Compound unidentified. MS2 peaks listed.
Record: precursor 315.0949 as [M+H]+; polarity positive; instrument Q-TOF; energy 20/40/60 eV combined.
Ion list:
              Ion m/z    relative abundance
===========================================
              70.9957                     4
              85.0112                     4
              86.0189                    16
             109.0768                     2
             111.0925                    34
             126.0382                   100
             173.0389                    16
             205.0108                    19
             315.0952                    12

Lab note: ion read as [M+H]+, so M = 315.0949 - 1.0073 = 314.0876 Da.
Of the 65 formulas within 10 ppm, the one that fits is C12H18N4O2S2 (+1.6 ppm, RDBE 6).
Sub-formulas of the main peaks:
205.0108 C6H9N2O2S2+, loss of C6H10N2
173.0389 C6H9N2O2S+, loss of C6H10N2S
126.0382 C6H8NS+, loss of C6H11N3O2S
111.0925 C6H11N2+, loss of C6H8N2O2S2
Which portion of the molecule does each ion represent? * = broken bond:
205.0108 *S(=O)(=O)NCc1nc(C)c(C)s1
173.0389 *S(=O)(=O)c1c(C)nn(C)c1C
126.0382 *Cc1nc(C)c(C)s1
111.0925 *c1c(C)nn(C)c1C
Note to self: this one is Cc1nc(CNS(=O)(=O)c2c(C)nn(C)c2C)sc1C, C12H18N4O2S2.
